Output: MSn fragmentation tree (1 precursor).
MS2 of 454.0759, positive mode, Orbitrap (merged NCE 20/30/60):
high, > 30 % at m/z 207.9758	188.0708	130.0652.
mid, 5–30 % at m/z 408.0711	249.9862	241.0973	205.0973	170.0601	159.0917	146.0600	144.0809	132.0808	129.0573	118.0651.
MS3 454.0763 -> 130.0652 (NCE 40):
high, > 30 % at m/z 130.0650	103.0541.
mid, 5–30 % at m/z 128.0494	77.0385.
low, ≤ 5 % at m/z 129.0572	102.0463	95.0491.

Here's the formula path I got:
C22H21BrN3O3+ -(C13H13BrN2O3)-> C9H8N+
Which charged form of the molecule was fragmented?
[M+H]+
Formula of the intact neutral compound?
C22H20BrN3O3
To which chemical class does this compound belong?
Organic acids and derivatives > Carboxylic acids and derivatives
Please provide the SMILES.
O=C(CCn1ccc2ccc(Br)cc21)NC(Cc1c[nH]c2ccccc12)C(=O)O
